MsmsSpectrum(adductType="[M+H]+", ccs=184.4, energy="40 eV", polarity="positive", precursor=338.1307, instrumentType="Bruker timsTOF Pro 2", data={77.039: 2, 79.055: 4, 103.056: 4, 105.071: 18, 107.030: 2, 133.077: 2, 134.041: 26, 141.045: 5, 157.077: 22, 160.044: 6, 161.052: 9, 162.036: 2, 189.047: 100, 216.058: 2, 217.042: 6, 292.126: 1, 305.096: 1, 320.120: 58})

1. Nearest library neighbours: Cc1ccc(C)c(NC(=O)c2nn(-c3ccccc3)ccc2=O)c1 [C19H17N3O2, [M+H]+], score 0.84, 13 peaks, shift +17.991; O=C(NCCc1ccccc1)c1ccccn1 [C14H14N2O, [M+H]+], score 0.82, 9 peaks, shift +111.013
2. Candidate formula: C19H16FN3O2
3. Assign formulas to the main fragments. 320.120 C19H15FN3O+, 217.042 C11H6FN2O2+, 189.047 C10H6FN2O+, 161.052 C9H6FN2+, 160.044 C9H5FN2+
4. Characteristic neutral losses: H2O (water) to 320.120
5. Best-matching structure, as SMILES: c1cc(CC)ccc1NC(=O)c1nn(-c2ccc(F)cc2)ccc1=O
